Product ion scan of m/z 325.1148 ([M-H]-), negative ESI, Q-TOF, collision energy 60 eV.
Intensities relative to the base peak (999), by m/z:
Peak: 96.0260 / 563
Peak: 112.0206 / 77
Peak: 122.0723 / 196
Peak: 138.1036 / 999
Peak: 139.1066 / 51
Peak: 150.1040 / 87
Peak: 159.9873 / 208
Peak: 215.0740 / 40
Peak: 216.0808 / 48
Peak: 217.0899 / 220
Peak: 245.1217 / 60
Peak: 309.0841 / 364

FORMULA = C14H19FN4O2S
RDBE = 7
GROUPS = aniline nitrogen; sulfonamide; pyridine; pyrazole; aryl fluoride
SMILES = CCn1nc(C(C)(C)C)cc1NS(=O)(=O)c1cncc(F)c1
